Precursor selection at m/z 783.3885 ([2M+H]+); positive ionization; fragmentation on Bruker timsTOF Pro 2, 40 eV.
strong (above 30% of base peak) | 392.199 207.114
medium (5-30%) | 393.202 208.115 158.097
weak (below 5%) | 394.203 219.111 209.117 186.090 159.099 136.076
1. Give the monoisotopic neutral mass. 391.1896
2. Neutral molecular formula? C23H25N3O3
3. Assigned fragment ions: 392.199 C23H26N3O3+, 207.114 C11H15N2O2+, 158.097 C11H12N+
4. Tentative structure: CCc1cccc2c(CC(=O)NC3CCN(c4ccccc4OC)C3=O)c[nH]c12
